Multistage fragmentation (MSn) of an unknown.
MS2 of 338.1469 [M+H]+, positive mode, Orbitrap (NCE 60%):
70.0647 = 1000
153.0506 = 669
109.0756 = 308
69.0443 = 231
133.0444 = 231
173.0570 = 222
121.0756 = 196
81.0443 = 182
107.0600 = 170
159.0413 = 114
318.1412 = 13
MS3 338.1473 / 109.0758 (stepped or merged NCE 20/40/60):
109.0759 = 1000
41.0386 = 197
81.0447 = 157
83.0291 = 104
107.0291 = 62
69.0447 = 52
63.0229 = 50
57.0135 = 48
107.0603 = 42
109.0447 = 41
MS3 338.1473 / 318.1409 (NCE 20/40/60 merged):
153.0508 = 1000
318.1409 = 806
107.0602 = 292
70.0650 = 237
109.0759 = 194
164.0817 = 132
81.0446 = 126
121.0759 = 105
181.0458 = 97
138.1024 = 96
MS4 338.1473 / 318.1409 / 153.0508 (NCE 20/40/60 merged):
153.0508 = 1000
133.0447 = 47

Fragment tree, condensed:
C17H19F3N3O+, minus C11H10F3NO gives C6H9N2+
C17H19F3N3O+, minus FH gives C17H18F2N3O+, minus C8H11N3O gives C9H7F2+
FORMULA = C17H18F3N3O
SMILES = O=C(CCc1ccc(C(F)(F)F)cc1)N1CC(Cn2ccnc2)C1
